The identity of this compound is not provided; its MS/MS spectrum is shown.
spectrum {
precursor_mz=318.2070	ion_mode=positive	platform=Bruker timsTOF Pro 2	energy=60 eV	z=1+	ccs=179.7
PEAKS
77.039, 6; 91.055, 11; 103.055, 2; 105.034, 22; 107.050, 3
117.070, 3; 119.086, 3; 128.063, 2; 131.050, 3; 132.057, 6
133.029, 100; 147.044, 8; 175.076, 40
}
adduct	[M+H]+
neutral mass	317.1991
fragments	175.076 C11H11O2+; 147.044 C9H7O2+; 133.029 C8H5O2+; 105.034 C7H5O+; 91.055 C7H7+
diagnostic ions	105.034 = benzoyl, 77.039 = phenyl
formula	C19H27NO3
groups	amide; alcohol; benzene ring; piperidine
smiles	CCCC1(O)CCN(C(=O)c2cccc3c2OCC3(C)C)CC1
